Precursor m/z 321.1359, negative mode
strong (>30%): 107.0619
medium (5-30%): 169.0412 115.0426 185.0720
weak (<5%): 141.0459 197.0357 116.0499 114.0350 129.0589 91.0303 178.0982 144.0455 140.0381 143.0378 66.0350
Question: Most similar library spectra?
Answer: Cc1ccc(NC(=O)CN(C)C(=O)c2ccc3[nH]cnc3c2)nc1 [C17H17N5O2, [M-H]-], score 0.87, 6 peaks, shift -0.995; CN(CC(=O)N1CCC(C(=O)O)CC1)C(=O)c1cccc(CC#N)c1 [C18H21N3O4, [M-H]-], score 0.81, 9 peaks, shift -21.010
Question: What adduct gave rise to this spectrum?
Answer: [M-H]-
Question: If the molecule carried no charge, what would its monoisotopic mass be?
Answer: 322.1430
Question: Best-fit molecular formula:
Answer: C18H18N4O2
Question: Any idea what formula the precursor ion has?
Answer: C18H17N4O2-
Question: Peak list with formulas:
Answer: 185.0720 C11H9N2O-, 169.0412 C10H5N2O-, 141.0459 C9H5N2-, 115.0426 C8H5N-, 107.0619 C6H7N2-
Question: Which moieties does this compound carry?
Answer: amide; benzene ring; pyridine; indole
Question: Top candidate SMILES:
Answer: Cc1cccc(NC(=O)CN(C)C(=O)c2ccc3cc[nH]c3c2)n1
Question: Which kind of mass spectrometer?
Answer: Bruker timsTOF Pro 2
Question: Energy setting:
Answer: 60 eV
Question: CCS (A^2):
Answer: 176.2
